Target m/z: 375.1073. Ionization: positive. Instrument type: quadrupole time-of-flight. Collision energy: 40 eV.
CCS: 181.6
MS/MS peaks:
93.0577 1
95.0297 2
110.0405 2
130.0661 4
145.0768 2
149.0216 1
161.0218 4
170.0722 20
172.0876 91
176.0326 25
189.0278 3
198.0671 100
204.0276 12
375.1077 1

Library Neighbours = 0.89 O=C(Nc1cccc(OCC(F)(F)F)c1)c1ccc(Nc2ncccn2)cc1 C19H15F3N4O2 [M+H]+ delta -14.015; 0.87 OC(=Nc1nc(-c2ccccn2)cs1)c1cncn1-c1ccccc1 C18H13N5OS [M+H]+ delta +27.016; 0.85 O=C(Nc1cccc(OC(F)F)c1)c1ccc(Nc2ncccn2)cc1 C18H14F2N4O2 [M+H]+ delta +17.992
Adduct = [M+H]+
Formula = C18H13F3N4O2
Fragments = 204.0276 C8H5F3NO2+, 176.0326 C7H5F3NO+, 161.0218 C7H4F3O+
Smiles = O=C(Nc1cccc(OC(F)(F)F)c1)c1ccc(Nc2ncccn2)cc1
Name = 4-[(pyrimidin-2-yl)amino]-N-[3-(trifluoromethoxy)phenyl]benzamide
